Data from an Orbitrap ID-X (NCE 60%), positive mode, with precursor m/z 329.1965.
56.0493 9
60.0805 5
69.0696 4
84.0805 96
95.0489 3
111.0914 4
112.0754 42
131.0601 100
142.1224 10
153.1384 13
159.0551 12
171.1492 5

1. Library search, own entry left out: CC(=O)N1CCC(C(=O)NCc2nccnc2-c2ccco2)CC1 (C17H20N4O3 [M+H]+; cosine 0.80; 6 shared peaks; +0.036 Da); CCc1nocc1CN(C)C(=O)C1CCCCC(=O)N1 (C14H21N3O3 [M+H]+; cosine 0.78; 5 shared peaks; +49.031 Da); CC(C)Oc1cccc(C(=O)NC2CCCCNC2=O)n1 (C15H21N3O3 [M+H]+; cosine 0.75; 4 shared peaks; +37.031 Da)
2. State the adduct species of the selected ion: [M+H]+
3. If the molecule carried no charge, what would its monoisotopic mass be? 328.1899
4. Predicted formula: C18H24N4O2
5. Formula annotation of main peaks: 171.1492 C9H19N2O+, 159.0551 C9H7N2O+, 153.1384 C9H17N2+, 142.1224 C8H16NO+, 131.0601 C8H7N2+, 112.0754 C6H10NO+, 84.0805 C5H10N+, 56.0493 C3H6N+
6. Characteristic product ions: 84.0805 = tetrahydropyridinium (piperidine type)
7. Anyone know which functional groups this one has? amide; benzene ring; piperidine; pyrazole
8. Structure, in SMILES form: CCCNC(=O)C1CCCN(C(=O)Cc2ccc3cn[nH]c3c2)C1
